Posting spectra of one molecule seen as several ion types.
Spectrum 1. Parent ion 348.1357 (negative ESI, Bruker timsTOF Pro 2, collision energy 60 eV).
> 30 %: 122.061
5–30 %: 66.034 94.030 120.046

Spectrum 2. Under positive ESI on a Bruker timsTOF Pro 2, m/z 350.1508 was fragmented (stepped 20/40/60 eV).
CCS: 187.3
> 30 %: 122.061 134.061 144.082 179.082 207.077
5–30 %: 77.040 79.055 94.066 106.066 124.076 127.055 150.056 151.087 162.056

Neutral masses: 349.1430 from 348.1357 as [M-H]-, 349.1435 from 350.1508 as [M+H]+.
Formula	C20H19N3O3
Fragments	from the [M+H]+ precursor, 207.077 C10H11N2O3+; 179.082 C9H11N2O2+; 144.082 C10H10N+; 134.061 C8H8NO+; 122.061 C7H8NO+
Smiles	O=C(CNC(=O)c1noc2c1CCCC2)Nc1cccc2ccccc12
